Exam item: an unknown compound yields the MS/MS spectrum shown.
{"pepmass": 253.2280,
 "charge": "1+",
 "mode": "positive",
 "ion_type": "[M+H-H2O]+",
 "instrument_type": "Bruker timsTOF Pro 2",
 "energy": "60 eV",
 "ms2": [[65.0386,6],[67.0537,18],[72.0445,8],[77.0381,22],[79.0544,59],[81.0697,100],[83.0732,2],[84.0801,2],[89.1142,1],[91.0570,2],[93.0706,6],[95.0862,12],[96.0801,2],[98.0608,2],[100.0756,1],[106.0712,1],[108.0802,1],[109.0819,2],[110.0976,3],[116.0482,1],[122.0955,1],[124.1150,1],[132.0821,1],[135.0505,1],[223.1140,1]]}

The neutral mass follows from [M+H-H2O]+ as 253.2280 + 17.0033 = 270.2313 Da.
Only C15H30N2O2 fits within 10 ppm (+2.1 ppm, RDBE 2).
Fragment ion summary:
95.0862 C7H11+, loss of C8H18N2O
81.0697 C6H9+, loss of C9H20N2O
79.0544 C6H7+, loss of C9H22N2O
72.0445 C3H6NO+, loss of C12H23N
67.0537 C5H7+, loss of C10H22N2O
Product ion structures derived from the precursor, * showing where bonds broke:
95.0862 *CC1CCCCC1*
81.0697 *C1CCCCC1*
79.0544 *C1CCCCC1*
Best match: 3-ethyl-1-[3-(2-hydroxycyclohexyl)propyl]-3-(propan-2-yl)urea (C15H30N2O2), SMILES CCN(C(=O)NCCCC1CCCCC1O)C(C)C
